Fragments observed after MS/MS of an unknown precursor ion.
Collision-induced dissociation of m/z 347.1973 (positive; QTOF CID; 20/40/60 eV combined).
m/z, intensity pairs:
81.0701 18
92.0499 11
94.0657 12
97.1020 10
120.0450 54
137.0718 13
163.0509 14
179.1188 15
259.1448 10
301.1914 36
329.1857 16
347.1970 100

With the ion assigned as [M+H]+, the free molecule has mass 347.1973 - 1.0073 = 346.1900.
Within 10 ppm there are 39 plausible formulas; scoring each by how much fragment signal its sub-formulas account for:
C12H26N8O2S +0.2 ppm, 93%
C19H26N2O4 +2.2 ppm, 100%
C13H27N6O3P +5.2 ppm, 93%
C12H23FN8O3 +6.7 ppm, 93%
C15H22N8O2 +10.0 ppm, 100%
The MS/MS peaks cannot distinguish C19H26N2O4 from C15H22N8O2. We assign C19H26N2O4 (+2.2 ppm error, RDBE 8).
Top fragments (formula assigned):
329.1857 C19H25N2O3+, loss of water (H2O)
301.1914 C18H25N2O2+, loss of formic acid (or H2O + CO) (CH2O2)
179.1188 C10H15N2O+, loss of C9H12O3
163.0509 C8H7N2O2+, loss of C11H20O2
137.0718 C7H9N2O+, loss of C12H18O3
120.0450 C7H6NO+, loss of C12H21NO3
94.0657 C6H8N+, loss of C13H19NO4
92.0499 C6H6N+, loss of C13H21NO4
81.0701 C6H9+, loss of C13H18N2O4
Everything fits 1-[({4-[(propan-2-yl)carbamoyl]phenyl}carbamoyl)methyl]cyclohexane-1-carboxylic acid, C19H26N2O4, SMILES CC(C)NC(=O)c1ccc(NC(=O)CC2(C(=O)O)CCCCC2)cc1.
